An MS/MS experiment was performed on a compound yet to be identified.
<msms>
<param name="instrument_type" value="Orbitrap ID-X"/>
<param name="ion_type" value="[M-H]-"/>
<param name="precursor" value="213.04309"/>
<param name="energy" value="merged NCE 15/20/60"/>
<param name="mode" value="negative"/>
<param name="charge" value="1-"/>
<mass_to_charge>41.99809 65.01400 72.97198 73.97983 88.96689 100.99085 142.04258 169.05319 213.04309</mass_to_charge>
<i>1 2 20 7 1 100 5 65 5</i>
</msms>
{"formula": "C9H11ClN2O2", "name": "4-chloro-1-cyclopentyl-1H-pyrazole-5-carboxylic acid", "smiles": "O=C(O)c1c(Cl)cnn1C1CCCC1"}
